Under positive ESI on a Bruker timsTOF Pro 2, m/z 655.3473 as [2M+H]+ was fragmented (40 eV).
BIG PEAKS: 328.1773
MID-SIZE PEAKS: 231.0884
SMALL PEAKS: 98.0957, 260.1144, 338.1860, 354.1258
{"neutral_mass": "327.1695", "formula": "C17H21N5O2", "fragments": "328.1773 C17H22N5O2+; 260.1144 C12H14N5O2+; 231.0884 C11H11N4O2+", "smiles": "Cc1n[nH]c2ncc(NC(=O)C3CC(=O)N(C4CCCC4)C3)cc12"}
